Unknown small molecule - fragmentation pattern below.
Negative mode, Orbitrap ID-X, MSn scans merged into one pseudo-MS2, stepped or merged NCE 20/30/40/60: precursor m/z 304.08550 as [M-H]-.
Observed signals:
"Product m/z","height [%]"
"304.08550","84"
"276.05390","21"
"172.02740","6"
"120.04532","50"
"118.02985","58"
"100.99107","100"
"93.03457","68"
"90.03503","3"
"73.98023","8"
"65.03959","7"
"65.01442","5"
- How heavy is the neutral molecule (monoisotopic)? 305.0931
- Which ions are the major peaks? 276.05390 C13H11ClN3O2-, 120.04532 C7H6NO-, 118.02985 C7H4NO-, 100.99107 C3H2ClN2-, 93.03457 C6H5O-
- Neutral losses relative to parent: C2H4 (ethylene) to 276.05390
- Neutral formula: C15H16ClN3O2
- Which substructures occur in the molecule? amide, benzene ring, pyrazole, aryl chloride
- Proposed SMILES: CC(C(=O)NC1CCOc2ccccc21)n1cc(Cl)cn1
